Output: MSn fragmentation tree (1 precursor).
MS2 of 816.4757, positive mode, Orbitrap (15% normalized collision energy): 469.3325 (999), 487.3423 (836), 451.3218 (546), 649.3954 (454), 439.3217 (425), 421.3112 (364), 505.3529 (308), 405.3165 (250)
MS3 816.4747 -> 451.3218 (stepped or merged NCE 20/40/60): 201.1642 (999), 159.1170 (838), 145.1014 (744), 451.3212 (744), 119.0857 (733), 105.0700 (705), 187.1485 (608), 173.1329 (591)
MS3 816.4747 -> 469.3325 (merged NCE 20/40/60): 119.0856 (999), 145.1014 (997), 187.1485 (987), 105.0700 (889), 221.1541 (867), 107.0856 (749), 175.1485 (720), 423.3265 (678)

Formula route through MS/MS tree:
C41H70NO15+ -(C11H27NO12)-> C30H43O3+
C41H70NO15+ -(C11H25NO11)-> C30H45O4+
1. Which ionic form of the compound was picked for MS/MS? [M+NH4]+
2. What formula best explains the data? C41H66O15
3. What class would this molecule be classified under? Lipids and lipid-like molecules > Prenol lipids > Terpene glycosides
4. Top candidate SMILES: C1CC2C(C)(CO)C(OC3OCC(O)C(O)C3O)C(O)CC2(C)C2CC=C3C4CC(C)(CO)CCC4(C(=O)OC4OC(CO)C(O)C(O)C4O)CCC3(C)C12C
